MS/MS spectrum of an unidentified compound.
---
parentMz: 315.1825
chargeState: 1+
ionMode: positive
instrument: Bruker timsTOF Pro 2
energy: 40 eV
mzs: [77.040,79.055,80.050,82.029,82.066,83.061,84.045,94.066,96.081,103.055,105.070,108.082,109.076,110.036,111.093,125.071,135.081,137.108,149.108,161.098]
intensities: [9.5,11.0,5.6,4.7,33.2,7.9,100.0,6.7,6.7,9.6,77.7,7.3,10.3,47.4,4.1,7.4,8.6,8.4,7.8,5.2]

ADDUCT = [M+H]+
FORMULA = C17H22N4O2
NAME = 4-(2,6-dimethylphenoxy)-1-(1-methyl-1H-1,2,3-triazole-4-carbonyl)piperidine
SMILES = Cc1cccc(C)c1OC1CCN(C(=O)c2cn(C)nn2)CC1
